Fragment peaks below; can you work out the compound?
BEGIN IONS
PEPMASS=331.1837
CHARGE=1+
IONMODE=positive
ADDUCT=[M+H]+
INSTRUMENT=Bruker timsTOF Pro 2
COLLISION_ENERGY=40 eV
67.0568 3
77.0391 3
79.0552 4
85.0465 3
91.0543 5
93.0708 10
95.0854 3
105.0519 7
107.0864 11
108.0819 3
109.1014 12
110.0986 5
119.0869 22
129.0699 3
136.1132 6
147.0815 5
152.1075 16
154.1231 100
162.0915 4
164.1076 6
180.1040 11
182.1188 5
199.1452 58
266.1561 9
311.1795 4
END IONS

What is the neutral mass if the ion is [M+H]+? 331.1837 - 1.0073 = 330.1764 Da.
Got 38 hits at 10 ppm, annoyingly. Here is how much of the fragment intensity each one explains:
C11H22N8O4 +0.1 ppm, 95%
C16H24F2N2O3 +2.8 ppm, 96%
C16H27FN2O2S -3.9 ppm, 94%
C12H23FN8S +4.2 ppm, 95%
C19H23FN2O2 +6.3 ppm, 95%
C11H22N8O4 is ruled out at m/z 311.1795, a fragment that C16H24F2N2O3 explains as C16H24FN2O3+.
Top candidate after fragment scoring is C16H24F2N2O3 at +2.8 ppm with RDBE 5.
Peak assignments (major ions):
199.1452 C10H19N2O2+, loss of C6H6F2O
164.1076 C10H14NO+, loss of C6H11F2NO2
154.1231 C9H16NO+, loss of C7H9F2NO2
152.1075 C9H14NO+, loss of C7H11F2NO2
109.1014 C8H13+, loss of C8H12F2N2O3
105.0519 C5H7F2+, loss of C11H18N2O3
91.0543 C7H7+, loss of C9H18F2N2O3
Explained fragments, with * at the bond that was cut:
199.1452 *N1CCC(C2CCC(C(N)=O)O2)CC1
154.1231 *C1CCC(C2CCN(*)CC2)O1
152.1075 *C1CCC(C2CCN(*)CC2)O1
105.0519 *CC1CC(F)(F)C1
All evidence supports C16H24F2N2O3 with the connectivity NC(=O)C1CCC(C2CCN(C(=O)CC3CC(F)(F)C3)CC2)O1.
